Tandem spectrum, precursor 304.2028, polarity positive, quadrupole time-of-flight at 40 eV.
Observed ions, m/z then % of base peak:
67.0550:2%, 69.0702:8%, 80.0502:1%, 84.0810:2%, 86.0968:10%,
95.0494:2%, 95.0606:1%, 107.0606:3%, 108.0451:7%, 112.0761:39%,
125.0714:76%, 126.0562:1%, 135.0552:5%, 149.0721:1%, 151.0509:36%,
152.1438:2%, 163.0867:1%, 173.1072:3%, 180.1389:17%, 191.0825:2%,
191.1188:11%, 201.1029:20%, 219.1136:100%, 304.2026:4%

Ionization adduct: [M+H]+. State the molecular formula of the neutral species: C17H25N3O2. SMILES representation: C1CCN(C(=O)C2CCC(Nc3cc(CO)ccn3)C2)CC1.
